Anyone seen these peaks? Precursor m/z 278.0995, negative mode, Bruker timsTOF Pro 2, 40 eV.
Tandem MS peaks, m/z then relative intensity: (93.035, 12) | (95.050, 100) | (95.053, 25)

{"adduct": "[M-H]-", "formula": "C15H15F2NO2", "smiles": "O=C(CCc1ccco1)NC(C)c1ccc(F)c(F)c1"}
